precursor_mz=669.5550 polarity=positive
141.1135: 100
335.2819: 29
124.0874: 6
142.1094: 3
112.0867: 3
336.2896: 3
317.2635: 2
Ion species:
[2M+H]+
Molecular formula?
C19H34N4O
Putative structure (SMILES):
CCC(C)(C)C1CCC(CC(=O)NCC(C)c2nncn2C)CC1
Instrument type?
Bruker timsTOF Pro 2
CE:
60 eV
Collision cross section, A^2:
267.7
